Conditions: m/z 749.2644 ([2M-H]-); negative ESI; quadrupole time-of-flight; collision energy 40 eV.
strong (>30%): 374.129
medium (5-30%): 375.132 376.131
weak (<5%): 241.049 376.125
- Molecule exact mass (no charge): 375.1365
- So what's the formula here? C17H21N5O3S
- What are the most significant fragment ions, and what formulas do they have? 374.129 C17H20N5O3S-
